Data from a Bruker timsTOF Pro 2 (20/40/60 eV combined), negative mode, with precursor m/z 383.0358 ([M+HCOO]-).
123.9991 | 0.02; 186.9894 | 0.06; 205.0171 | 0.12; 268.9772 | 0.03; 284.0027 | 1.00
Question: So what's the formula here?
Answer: C12H13F3N2O2S2
Question: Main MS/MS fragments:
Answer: 284.0027 C9H9F3NO2S2-, 186.9894 C7H7O2S2-
Question: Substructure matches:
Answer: nitrile, sulfonamide, thioether, benzene ring, trifluoromethyl
Question: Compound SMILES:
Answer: CSc1ccc(S(=O)(=O)N(CCC#N)CC(F)(F)F)cc1
